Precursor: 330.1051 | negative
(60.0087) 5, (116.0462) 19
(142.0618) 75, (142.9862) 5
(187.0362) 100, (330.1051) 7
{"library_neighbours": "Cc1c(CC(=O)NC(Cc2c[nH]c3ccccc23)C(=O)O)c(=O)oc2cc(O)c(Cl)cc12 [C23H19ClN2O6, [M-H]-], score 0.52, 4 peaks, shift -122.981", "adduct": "[M-H]-", "neutral_mass": "331.1137", "candidate_formulas": "C13H22N3O3PS (+1.3 ppm), C8H17F3N7O2P (-2.9 ppm), C9H17ClF3N7O (-3.5 ppm), C12H21N5O2S2 (-3.9 ppm); 32 CHNOPSFCl formulas within 5 ppm", "formula": "C12H21N5O2S2", "class": "Azoles / Thiazoles", "name": "Axid Ar", "smiles": "CNC(=C[N+](=O)[O-])NCCSCc1csc(CN(C)C)n1", "instrument": "Orbitrap ID-X", "collision_energy": "NCE 20"}
